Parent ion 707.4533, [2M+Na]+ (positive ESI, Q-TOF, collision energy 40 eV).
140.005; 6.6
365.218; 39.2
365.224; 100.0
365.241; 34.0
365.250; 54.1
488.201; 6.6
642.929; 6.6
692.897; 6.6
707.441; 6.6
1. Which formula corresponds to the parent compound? C21H30N2O2
